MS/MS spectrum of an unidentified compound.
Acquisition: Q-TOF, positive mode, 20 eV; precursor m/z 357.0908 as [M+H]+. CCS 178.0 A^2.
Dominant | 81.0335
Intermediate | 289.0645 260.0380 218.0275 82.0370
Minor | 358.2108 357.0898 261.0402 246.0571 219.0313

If [M+H]+ is correct, the neutral compound is 357.0908 - 1.0073 = 356.0835 Da.
Formula: C18H16N2O4S, +1.3 ppm, RDBE 12 (one of 128 candidates at 10 ppm).
Fragment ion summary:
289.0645 C14H13N2O3S+, loss of C4H4O
260.0380 C13H10NO3S+, loss of C5H7NO
218.0275 C11H8NO2S+, loss of C7H9NO2
81.0335 C5H5O+, loss of C13H12N2O3S
Fragment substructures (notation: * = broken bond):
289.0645 *CNC(=O)CCN1c2cccc3cccc(c23)S1(=O)=O
260.0380 *C(=O)CCN1c2cccc3cccc(c23)S1(=O)=O
218.0275 *CN1c2cccc3cccc(c23)S1(=O)=O
81.0335 *Cc1ccco1
The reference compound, o1cccc1CNC(=O)CCN1c2cccc3cccc(c23)S1(=O)=O, has the formula C18H16N2O4S.
